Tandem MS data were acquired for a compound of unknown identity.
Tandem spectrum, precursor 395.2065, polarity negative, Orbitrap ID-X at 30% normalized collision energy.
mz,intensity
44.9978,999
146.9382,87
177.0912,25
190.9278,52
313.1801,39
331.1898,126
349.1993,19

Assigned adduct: [M+HCOO]-. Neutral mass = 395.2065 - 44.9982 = 350.2083 Da.
Q: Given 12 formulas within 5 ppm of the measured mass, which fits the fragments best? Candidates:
C21H31FOS +0.9 ppm, 90%
C18H32F2O2S -2.3 ppm, 88%
C20H30O5 -2.9 ppm, 87%
C18H29F3O3 +4.0 ppm, 88%
Tie-break: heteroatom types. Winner C20H30O5 (-2.9 ppm, RDBE 6); runner-up C21H31FOS needs more element kinds.
With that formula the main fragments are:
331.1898 C20H27O4-, loss of CH4O3
313.1801 C20H25O3-, loss of CH6O4
These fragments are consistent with kamebakaurin, C20H30O5 (C=C1C(=O)C23C(O)CC4C(C)(C)CCC(O)C4(CO)C2CCC1C3O).
State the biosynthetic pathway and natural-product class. Terpenoids / Diterpenoids
Most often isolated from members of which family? Lamiaceae
